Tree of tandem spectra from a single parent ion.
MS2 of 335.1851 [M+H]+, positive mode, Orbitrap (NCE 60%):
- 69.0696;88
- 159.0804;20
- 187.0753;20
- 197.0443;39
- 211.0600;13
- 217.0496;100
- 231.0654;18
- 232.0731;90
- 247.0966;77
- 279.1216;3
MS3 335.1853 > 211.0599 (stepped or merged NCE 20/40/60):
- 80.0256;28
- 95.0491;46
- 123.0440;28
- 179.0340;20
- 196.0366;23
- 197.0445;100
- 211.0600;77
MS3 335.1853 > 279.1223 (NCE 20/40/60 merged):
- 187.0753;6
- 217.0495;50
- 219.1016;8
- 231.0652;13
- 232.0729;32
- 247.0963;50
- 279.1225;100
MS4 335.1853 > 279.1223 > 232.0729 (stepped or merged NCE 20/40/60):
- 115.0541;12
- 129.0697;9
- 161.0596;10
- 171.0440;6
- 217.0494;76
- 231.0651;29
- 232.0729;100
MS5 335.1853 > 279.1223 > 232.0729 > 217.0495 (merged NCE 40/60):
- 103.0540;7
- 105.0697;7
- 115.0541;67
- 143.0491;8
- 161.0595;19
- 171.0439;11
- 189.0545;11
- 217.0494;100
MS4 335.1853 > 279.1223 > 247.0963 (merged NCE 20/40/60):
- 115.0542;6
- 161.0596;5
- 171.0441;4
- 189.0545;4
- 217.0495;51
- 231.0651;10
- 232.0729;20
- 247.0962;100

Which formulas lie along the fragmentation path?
C19H27O5+ -(C9H16)-> C10H11O5+
C19H27O5+ -(C4H8)-> C15H19O5+ -(C2H7O)-> C13H12O4+ -(CH3)-> C12H9O4+
C19H27O5+ -(C4H8)-> C15H19O5+ -(CH4O)-> C14H15O4+
Predicted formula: C19H26O5
Tentative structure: COC(=O)c1c2c(c(OC)c3c1CCC(C)(C)O3)OC(C)(C)CC2
Which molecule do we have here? methyl 10-methoxy-2,2,8,8-tetramethyl-3,4,7,8-tetrahydro-2H,6H-pyrano[3,2-g]chromene-5-carboxylate
